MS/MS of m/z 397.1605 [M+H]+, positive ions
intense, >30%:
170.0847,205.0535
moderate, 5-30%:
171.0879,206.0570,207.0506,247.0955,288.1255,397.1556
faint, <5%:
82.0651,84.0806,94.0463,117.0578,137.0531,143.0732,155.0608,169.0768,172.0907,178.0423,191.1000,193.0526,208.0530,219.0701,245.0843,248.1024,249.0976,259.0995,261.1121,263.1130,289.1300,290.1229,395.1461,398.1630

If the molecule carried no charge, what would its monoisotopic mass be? 396.1528
Based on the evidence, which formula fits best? C19H23ClF2N4O
m/z 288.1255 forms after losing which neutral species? C3H5F2NO
Tentative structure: CC1(C)Cc2c(cnn2-c2ccccc2Cl)CN(CC(=O)NCC(F)F)C1
Instrument: Bruker timsTOF Pro 2
Energy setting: 40 eV
Collision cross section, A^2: 193.3
